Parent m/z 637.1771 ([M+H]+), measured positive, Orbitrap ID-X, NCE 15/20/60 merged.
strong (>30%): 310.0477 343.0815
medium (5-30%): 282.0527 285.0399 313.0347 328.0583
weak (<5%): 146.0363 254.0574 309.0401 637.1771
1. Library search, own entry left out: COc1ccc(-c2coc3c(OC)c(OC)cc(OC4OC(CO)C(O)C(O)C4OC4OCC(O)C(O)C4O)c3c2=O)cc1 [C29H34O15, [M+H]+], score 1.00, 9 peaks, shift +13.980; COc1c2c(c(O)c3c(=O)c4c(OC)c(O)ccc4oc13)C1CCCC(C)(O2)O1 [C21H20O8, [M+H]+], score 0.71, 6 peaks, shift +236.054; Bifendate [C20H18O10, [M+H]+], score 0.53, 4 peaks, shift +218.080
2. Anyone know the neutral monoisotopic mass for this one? 636.1690
3. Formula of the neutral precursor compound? C29H32O16
4. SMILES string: COc1c(OC2OC(COC3OCC(O)(CO)C3O)C(O)C(O)C2O)cc2occ(-c3ccc4c(c3)OCO4)c(=O)c2c1OC
